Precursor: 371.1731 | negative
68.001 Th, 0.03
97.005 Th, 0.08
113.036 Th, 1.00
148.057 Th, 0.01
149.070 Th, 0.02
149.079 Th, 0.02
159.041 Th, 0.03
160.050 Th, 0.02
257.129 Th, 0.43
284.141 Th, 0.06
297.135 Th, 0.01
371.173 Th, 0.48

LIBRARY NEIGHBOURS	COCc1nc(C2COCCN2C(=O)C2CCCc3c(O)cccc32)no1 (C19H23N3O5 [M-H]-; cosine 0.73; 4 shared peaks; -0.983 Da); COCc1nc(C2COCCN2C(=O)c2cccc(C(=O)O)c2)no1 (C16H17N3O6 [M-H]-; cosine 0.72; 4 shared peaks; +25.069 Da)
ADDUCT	[M-H]-
NEUTRAL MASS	372.1798
CANDIDATE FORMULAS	C19H24N4O4 (+1.7 ppm), C19H27ClF2N2O (+6.4 ppm), C18H27F2N2O2P (+6.9 ppm), C21H28ClF3 (-7.5 ppm), C19H29FO4S (+8.9 ppm); 72 CHNOPSFCl formulas within 10 ppm
FORMULA	C19H24N4O4
FRAGMENTS	284.141 C16H18N3O2-; 257.129 C15H17N2O2-; 113.036 C4H5N2O2-; 97.005 C3HN2O2-; 68.001 C2N2O-
SMILES	COCc1nc(C2CCCCCN2C(=O)c2cccc(NC(C)=O)c2)no1
INSTRUMENT	Bruker timsTOF Pro 2
COLLISION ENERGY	stepped 20/40/60 eV
CCS	187.5
